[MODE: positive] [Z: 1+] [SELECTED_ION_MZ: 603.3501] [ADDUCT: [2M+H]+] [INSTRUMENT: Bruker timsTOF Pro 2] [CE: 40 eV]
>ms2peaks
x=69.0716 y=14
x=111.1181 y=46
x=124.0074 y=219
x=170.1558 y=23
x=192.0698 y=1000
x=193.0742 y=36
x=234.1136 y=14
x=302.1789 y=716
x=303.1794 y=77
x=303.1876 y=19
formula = C15H27NO3S
groups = amide, sulfone
smiles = CC1CCC(NC(=O)CS(=O)(=O)C2CCCC2)C(C)C1
